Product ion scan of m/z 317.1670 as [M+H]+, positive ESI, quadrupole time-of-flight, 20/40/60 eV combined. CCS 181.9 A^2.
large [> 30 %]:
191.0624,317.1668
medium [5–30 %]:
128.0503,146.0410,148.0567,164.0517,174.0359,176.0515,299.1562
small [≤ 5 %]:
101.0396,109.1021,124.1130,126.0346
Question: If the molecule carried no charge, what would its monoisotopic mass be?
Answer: 316.1587
Question: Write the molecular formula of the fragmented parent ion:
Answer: C18H22FN2O2+
Question: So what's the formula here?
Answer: C18H21FN2O2
Question: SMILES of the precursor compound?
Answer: CCC1(O)CCC(NC(=O)c2cnc3c(F)cccc3c2)CC1
